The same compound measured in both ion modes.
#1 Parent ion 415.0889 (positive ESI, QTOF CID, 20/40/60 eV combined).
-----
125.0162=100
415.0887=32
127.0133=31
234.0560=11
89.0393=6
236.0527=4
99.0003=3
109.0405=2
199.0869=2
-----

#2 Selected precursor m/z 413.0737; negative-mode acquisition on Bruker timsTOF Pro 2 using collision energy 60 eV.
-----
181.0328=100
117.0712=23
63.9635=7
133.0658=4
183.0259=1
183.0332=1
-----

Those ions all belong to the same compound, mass 414.0816 from 415.0889 as [M+H]+; 414.0810 from 413.0737 as [M-H]-.
What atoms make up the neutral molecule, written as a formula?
C21H19ClN2O3S
Which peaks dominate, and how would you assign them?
from the [M+H]+ precursor, 89.0393 C7H5+
Candidate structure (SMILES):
O=c1ccc(NS(=O)(=O)c2ccc3c(c2)CCC3)cn1Cc1ccccc1Cl
